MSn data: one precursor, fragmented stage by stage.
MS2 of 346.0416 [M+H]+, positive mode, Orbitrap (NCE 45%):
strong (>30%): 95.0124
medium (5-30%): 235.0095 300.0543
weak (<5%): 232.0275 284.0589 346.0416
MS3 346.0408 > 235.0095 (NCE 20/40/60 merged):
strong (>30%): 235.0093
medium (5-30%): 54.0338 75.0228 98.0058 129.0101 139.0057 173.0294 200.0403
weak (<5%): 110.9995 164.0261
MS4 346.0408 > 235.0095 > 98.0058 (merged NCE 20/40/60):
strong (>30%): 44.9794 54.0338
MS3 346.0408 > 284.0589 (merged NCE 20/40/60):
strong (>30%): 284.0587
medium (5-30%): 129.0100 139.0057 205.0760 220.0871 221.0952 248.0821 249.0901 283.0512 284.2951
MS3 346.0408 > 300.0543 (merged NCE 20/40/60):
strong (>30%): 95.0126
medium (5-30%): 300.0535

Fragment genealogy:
C16H13ClN3O2S+ -(C5H5NO2)-> C11H8ClN2S+
C16H13ClN3O2S+ -(CH2OS)-> C15H11ClN3O+
C16H13ClN3O2S+ -(CH2S)-> C15H11ClN3O2+
FORMULA: C16H12ClN3O2S
SMILES: O=C(Nc1c2c(nn1-c1cccc(Cl)c1)CSC2)c1ccco1
